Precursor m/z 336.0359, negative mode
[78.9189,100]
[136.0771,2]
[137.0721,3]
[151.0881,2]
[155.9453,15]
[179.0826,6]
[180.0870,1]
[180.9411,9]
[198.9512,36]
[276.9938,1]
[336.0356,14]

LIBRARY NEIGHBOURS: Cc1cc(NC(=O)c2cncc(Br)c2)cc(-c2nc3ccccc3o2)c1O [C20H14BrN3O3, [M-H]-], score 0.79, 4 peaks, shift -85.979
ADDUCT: [M-H]-
NEUTRAL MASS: 337.0426
FORMULA: C14H16BrN3O2
PRECURSOR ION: C14H15BrN3O2-
SMILES: O=C1CC2(NC(=O)c3cncc(Br)c3)CCCCC2N1
INSTRUMENT: Bruker timsTOF Pro 2
COLLISION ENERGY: 40 eV
CCS: 170.4
